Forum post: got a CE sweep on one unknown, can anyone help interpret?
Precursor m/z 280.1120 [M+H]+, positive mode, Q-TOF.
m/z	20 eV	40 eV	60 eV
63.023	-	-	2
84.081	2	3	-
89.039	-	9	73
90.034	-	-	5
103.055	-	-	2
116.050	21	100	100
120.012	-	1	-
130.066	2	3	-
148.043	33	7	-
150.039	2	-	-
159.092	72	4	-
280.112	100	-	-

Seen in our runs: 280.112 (C13H18N3O2S+) tops the low-energy scan, 116.050 (C8H6N+) tops the high-energy scan.
Q: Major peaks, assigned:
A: 159.092 C10H11N2+, 148.043 C5H10NO2S+, 116.050 C8H6N+, 89.039 C7H5+
Q: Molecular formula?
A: C13H17N3O2S
Q: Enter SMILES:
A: N#Cc1cccc(CNCCN2CCCS2(=O)=O)c1
